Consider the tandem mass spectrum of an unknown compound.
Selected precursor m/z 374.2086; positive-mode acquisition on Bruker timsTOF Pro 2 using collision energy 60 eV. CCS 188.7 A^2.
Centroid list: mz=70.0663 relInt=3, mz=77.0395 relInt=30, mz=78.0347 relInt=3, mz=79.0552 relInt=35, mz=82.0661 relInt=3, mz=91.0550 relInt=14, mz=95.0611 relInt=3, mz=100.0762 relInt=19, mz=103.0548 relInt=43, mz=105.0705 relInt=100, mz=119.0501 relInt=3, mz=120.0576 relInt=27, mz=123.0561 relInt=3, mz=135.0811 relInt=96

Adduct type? [M+H]+
Provide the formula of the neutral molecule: C20H27N3O4
What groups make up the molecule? amide; methoxy; benzene ring
Annotation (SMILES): COc1cccc(C(C)C(=O)NC2(c3nc(C(C)C)no3)CCOCC2)c1
